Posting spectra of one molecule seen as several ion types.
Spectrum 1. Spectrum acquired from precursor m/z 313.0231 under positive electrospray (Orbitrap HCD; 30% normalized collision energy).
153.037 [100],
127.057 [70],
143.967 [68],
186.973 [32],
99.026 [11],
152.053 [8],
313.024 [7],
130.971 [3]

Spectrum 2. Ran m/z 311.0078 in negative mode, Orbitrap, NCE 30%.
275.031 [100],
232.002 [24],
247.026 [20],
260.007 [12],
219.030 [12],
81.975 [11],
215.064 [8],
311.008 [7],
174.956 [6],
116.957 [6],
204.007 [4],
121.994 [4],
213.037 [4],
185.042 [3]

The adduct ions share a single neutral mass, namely 312.0158 from 313.0231 as [M+H]+, 312.0151 from 311.0078 as [M-H]-.
Provide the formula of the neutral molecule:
C13H13ClN2OS2
Main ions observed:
from the [M+H]+ precursor, 186.973 C6H4ClN2OS+, 153.037 C8H9OS+, 143.967 C5H3ClNS+, 127.057 C7H11S+, 99.026 C5H7S+
Suggested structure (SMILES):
CCc1c(C(=O)NN=Cc2ccc(Cl)s2)csc1C
